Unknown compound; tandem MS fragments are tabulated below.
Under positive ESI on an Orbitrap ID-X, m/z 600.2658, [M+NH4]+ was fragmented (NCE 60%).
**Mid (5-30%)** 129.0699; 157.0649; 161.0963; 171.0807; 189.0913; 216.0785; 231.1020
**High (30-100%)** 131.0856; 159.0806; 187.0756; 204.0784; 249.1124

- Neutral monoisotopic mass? 582.2312
- Which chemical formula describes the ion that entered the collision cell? C28H42NO13+
- Fragment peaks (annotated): 249.1124 C14H17O4+; 204.0784 C12H12O3+; 189.0913 C12H13O2+; 187.0756 C12H11O2+; 159.0806 C11H11O+
- What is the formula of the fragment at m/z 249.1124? C14H17O4+
- Single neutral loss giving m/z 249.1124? C14H25NO9
- From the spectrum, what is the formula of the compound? C28H38O13
- Calc. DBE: 10
- Class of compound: Lignan glycosides
- Substructures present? phenol; alcohol; methoxy; glycoside; benzene ring
- Suggested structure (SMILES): COc1cc(C2c3cc(OC)c(OC4OC(CO)C(O)C(O)C4O)c(OC)c3CC(CO)C2CO)cc(OC)c1O
